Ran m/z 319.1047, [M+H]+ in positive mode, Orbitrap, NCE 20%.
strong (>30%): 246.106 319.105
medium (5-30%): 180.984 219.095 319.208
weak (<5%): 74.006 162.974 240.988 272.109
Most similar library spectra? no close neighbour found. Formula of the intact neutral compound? C15H18N4S2. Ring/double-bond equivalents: 9. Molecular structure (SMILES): C1CCCCc2c1cc(-c1cnnc(SC)n1)nc2SC.
